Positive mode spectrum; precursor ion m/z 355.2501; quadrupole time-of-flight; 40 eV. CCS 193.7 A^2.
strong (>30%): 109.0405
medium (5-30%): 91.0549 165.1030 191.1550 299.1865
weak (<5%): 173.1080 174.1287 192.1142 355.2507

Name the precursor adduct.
[M+H]+
Formulas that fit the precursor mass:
C18H31FN4O2 (-0.8 ppm), C21H30N4O (+2.4 ppm), C20H35ClN2O (-2.7 ppm), C16H30F4N4 (+6.1 ppm), C10H30N10O4 (-6.6 ppm); 21 CHNOPSFCl formulas within 10 ppm
From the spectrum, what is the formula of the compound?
C21H30N4O
Neutral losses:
C4H8 (butene) to 299.1865
Tentative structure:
Cc1c(C(=O)NC2CC(C)N(Cc3ccccc3)C2)cnn1C(C)(C)C
State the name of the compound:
N-(1-benzyl-5-methylpyrrolidin-3-yl)-1-tert-butyl-5-methyl-1H-pyrazole-4-carboxamide
